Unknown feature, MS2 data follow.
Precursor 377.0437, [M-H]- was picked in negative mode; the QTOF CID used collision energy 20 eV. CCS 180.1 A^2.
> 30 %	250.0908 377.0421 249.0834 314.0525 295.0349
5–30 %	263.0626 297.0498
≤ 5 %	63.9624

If [M-H]- is correct, the neutral compound is 377.0437 + 1.0073 = 378.0510 Da.
formula_candidates=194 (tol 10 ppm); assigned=C17H15FN2O3S2; error=+0.4 ppm; rdbe=11
MS2 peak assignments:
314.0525 C16H11FN2O2S-, loss of CH3OS
297.0498 C16H10FN2OS-, loss of CH4O2S
295.0349 C16H8FN2OS-, loss of CH6O2S
Here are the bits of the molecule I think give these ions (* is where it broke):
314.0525 *Cc1ccccc1NS(=O)(=O)c1ccc(F)c2ncccc12
It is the C17H15FN2O3S2 compound drawn as CS(=O)Cc1ccccc1NS(=O)(=O)c1ccc(F)c2ncccc12.
